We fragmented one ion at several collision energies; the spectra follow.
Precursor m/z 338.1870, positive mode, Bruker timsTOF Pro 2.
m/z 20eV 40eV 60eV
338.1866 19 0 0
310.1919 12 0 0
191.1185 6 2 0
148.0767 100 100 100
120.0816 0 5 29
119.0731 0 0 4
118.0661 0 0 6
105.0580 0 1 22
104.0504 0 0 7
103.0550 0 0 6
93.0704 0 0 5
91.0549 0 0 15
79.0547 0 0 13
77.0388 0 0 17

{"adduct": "[M+H]+", "fragments": "310.1919 C19H24N3O+, 148.0767 C9H10NO+, 120.0816 C8H10N+, 105.0580 C7H7N+, 91.0549 C7H7+, 79.0547 C6H7+, 77.0388 C6H5+", "formula": "C20H23N3O2", "smiles": "Cc1ccccc1C1C(=O)NCCN1C(=O)c1ccc(N(C)C)cc1"}
